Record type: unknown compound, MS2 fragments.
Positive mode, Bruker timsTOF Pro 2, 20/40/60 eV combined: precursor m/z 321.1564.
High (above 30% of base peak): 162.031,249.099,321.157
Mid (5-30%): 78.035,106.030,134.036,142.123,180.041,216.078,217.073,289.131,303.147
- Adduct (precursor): [M+H]+
- Monoisotopic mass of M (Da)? 320.1485
- Fragmentation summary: 303.147 C15H19N4O3+, 249.099 C11H13N4O3+, 162.031 C7H4N3O2+, 134.036 C6H4N3O+, 78.035 C5H4N+
- NEUTRAL_LOSSES: H2O (water) to 303.147
- Give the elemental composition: C15H20N4O4
- Report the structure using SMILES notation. COCC1CN(C(=O)c2cccn3c(=O)[nH]nc23)CC(C)(C)O1
